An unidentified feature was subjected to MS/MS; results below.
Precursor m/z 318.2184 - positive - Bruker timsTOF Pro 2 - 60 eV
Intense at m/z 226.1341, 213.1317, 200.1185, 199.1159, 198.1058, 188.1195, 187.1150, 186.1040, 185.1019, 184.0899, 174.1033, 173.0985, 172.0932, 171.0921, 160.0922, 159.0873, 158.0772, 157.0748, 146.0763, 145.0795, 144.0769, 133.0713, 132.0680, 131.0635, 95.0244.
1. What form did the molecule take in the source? [M+H]+
2. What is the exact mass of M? 317.2103
3. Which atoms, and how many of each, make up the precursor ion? C18H28N3O2+
4. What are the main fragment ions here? 226.1341 C14H16N3+; 200.1185 C12H14N3+; 188.1195 C11H14N3+; 186.1040 C11H12N3+; 174.1033 C10H12N3+; 171.0921 C11H11N2+; 157.0748 C10H9N2+
5. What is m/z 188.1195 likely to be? C11H14N3+
6. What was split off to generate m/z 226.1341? C4H12O2
7. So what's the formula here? C18H27N3O2
8. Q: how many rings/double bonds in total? 7
9. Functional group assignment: amide; methoxy; aniline nitrogen; benzene ring; pyrrolidine
10. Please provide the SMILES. COC(C)C(=O)Nc1c(N2CCCC2)cccc1N1CCCC1
11. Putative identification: N-[2,6-bis(pyrrolidin-1-yl)phenyl]-2-methoxypropanamide
